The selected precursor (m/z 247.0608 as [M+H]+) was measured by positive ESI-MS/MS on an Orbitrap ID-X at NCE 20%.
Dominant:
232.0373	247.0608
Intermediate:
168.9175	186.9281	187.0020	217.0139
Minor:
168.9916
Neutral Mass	246.0528
Formula	C13H10O5
Fragments	232.0373 C12H8O5+, 217.0139 C11H5O5+
Np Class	Shikimates and Phenylpropanoids > Coumarins > Furocoumarins
Groups	methoxy, benzene ring, furan
Smiles	c12ccoc1c(OC)c1oc(=O)ccc1c2OC
Name	Isopimpinellin
